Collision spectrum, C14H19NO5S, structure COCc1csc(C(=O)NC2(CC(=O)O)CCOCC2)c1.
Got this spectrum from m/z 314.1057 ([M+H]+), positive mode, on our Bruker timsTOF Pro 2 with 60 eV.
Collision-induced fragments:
68.982 (54), 71.051 (22), 77.040 (28), 79.055 (95), 82.066 (40), 83.050 (33), 94.995 (94), 96.004 (83), 97.011 (611), 110.992 (20), 122.990 (24), 124.022 (25), 125.006 (999), 140.016 (41), 155.016 (216)
